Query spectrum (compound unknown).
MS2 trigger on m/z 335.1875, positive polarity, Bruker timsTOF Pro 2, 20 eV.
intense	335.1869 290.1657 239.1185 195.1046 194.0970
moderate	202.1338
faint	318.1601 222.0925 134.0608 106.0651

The [M+H]+ assignment implies a neutral mass of 335.1875 - 1.0073 = 334.1802 Da.
Considering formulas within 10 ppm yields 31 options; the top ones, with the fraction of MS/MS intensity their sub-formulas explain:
C8H25F2N8O2P -1.2 ppm, 83%
C20H22N4O +2.6 ppm, 100%
C10H20F2N10O +3.8 ppm, 99%
C12H26N6O3S +4.5 ppm, 95%
Equal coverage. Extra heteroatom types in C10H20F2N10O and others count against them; C20H22N4O stands (+2.6 ppm, RDBE 12).
Fragment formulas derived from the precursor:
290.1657 C19H20N3+, loss of formamide (or NH3 + CO) (CH3NO)
239.1185 C15H15N2O+, loss of C5H8N2
202.1338 C12H16N3+, loss of C8H7NO
195.1046 C14H13N+, loss of C6H10N3O
194.0970 C14H12N+, loss of C6H11N3O
106.0651 C7H8N+, loss of C13H15N3O
Final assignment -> 2-({3-[(3,5-dimethyl-1H-pyrazol-1-yl)methyl]phenyl}amino)-2-phenylacetamide, C20H22N4O, Cc1cc(C)n(Cc2cccc(NC(C(N)=O)c3ccccc3)c2)n1
